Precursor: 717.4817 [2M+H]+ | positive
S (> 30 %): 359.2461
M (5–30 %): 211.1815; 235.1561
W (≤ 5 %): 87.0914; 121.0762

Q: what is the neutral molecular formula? C20H30N4O2. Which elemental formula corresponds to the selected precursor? C40H61N8O4+. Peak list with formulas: 359.2461 C20H31N4O2+; 235.1561 C12H19N4O+; 211.1815 C12H23N2O+. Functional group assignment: amide; piperazine; pyrazole. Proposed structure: O=C(CCC1CCCC1)N1CCN(C(=O)C2CCc3[nH]ncc3C2)CC1. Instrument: Bruker timsTOF Pro 2. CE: 20/40/60 eV combined. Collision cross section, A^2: 271.4.
